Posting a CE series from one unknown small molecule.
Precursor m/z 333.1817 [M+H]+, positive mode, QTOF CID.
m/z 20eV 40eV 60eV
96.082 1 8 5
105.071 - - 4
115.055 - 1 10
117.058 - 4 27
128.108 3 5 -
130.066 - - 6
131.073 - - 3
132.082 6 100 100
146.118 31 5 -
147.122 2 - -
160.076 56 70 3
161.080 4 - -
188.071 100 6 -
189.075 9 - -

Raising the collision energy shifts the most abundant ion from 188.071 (C11H10NO2+) to 132.082 (C9H10N+).
formula	C18H24N2O4
smiles	COCC1(O)CCN(C(=O)CN2C(=O)CCc3ccccc32)CC1
